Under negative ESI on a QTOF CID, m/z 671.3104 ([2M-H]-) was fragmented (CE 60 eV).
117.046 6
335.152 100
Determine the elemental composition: C19H20N4O2
Candidate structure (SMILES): CC(C)(C)C(=O)Nc1ccc(NC(=O)c2ccc3[nH]cnc3c2)cc1
